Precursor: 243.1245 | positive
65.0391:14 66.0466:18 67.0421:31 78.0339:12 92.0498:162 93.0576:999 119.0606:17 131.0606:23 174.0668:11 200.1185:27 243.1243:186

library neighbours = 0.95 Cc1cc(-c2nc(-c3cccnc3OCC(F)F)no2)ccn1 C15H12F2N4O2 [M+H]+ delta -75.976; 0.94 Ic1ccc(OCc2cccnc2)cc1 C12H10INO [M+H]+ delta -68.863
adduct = [M+H]+
neutral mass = 242.1168
formula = C13H14N4O
fragments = 93.0576 C6H7N+; 92.0498 C6H6N+
smiles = CCCc1nc(C#N)c(NCc2cccnc2)o1
instrument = Bruker timsTOF Pro 2
collision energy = 20/40/60 eV combined
ccs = 161.4
